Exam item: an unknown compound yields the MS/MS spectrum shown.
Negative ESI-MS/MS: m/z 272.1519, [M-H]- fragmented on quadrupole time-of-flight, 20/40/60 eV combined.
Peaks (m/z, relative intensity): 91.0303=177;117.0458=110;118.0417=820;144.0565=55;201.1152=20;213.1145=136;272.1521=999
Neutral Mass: 273.1590
Precursor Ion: C14H18N5O-
Fragments: 213.1145 C12H13N4-, 118.0417 C6H4N3-, 91.0303 C5H3N2-
Formula: C14H19N5O
Rdbe: 8
Groups: amide; tertiary amine; aniline nitrogen; nitrile; pyridine; piperidine
Name: 2-{4-[(5-cyanopyridin-2-yl)amino]piperidin-1-yl}-N-methylacetamide
Smiles: CNC(=O)CN1CCC(Nc2ccc(C#N)cn2)CC1
